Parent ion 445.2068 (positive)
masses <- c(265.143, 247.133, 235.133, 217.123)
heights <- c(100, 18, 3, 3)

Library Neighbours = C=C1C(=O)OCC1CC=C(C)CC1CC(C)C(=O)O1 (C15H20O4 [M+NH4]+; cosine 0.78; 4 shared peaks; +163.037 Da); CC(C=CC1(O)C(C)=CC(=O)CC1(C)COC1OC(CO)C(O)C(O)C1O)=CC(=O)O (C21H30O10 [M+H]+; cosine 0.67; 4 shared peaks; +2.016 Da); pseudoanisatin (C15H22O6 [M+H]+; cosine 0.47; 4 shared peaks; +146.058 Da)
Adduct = [M+H]+
Neutral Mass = 444.1995
Formula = C21H32O10
Neutral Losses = C6H12O6 (a hexose) to 265.143
Np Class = Terpenoids / Apocarotenoids / Apocarotenoids(ε-)
Smiles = CC(C=CC1(O)C2(C)COC1(C)CC(OC1OC(CO)C(O)C(O)C1O)C2)=CC(=O)O
Reported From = Juniperus phoenicea
Instrument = Orbitrap ID-X
Collision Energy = 15% (normalized)
